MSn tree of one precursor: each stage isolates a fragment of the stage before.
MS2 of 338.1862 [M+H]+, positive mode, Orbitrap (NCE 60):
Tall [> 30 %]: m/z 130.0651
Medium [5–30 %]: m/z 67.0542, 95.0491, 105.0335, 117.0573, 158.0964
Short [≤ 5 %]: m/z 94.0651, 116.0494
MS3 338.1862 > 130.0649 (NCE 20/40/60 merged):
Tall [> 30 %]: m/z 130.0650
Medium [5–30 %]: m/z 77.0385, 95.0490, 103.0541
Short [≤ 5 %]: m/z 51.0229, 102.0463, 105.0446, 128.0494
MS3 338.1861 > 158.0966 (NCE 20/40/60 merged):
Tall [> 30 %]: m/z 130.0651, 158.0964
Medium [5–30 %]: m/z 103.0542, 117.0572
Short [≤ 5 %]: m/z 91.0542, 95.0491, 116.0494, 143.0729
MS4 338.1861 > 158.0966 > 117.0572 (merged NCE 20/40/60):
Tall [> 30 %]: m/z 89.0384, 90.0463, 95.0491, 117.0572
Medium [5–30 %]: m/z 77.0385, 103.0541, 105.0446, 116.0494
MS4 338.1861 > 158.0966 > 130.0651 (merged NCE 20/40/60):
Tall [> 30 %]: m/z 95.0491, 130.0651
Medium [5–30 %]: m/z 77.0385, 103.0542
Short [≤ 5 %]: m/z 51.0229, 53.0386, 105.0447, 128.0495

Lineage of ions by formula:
C20H24N3O2+ -(C11H16N2O2)-> C9H8N+
C20H24N3O2+ -(C9H12N2O2)-> C11H12N+ -(C3H5)-> C8H7N+
C20H24N3O2+ -(C9H12N2O2)-> C11H12N+ -(C2H4)-> C9H8N+
Assigned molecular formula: C20H23N3O2. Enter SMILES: CN(CCCc1cc(-c2ccccc2)no1)C(=O)C1(C#N)CCCC1.
